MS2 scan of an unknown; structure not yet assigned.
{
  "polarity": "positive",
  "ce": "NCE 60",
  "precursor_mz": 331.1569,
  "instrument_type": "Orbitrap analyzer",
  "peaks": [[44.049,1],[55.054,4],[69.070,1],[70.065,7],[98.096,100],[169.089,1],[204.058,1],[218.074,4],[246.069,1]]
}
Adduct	[M+H]+
Neutral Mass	330.1499
Precursor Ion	C19H24ClN2O+
Fragments	218.074 C13H13ClN+, 98.096 C6H12N+, 70.065 C4H8N+, 55.054 C4H7+
Formula	C19H23ClN2O
Rdbe	9
Class	Organoheterocyclic compounds > Pyrroles > Substituted pyrroles
Groups	ketone, tertiary amine, benzene ring, piperidine, aryl chloride
Smiles	Cc1cc(C(=O)CN2CCCCC2)c(C)n1-c1ccc(Cl)cc1
